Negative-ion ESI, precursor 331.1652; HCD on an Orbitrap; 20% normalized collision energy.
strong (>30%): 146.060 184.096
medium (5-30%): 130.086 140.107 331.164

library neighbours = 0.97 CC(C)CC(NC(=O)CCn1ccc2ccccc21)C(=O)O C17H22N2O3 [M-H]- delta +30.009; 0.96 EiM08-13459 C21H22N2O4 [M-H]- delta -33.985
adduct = [M-H]-
formula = C18H24N2O4
fragments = 184.096 C9H14NO3-, 146.060 C9H8NO-, 140.107 C8H14NO-, 130.086 C6H12NO2-
smiles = COc1cccc2ccn(CCC(=O)NC(CC(C)C)C(=O)O)c12
